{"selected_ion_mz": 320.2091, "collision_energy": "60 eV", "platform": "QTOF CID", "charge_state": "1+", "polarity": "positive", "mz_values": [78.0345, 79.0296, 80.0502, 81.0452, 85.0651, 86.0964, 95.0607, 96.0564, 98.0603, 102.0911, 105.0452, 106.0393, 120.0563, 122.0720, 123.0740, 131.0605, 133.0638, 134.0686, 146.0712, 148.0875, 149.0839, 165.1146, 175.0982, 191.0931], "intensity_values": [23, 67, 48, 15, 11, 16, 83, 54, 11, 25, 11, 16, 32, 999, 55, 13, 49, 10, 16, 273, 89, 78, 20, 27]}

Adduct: [M+H]+
Candidate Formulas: C16H25N5O2 (+3.1 ppm), C13H29N5O2S (-7.4 ppm), C13H26F5N3 (-9.0 ppm); 12 CHNOPSFCl formulas within 10 ppm
Formula: C16H25N5O2
Smiles: CCC(C)C(=O)NCCC(=O)N1CCN(c2ncccn2)CC1
